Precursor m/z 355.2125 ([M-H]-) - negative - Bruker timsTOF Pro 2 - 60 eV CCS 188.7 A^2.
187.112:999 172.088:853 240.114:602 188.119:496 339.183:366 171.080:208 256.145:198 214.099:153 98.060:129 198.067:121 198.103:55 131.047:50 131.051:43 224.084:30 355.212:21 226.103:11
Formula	C20H28N4O2
Smiles	CC(CC(=O)Nc1ccc2[nH]c(C(C)(C)C)nc2c1)N1CCCCC1=O
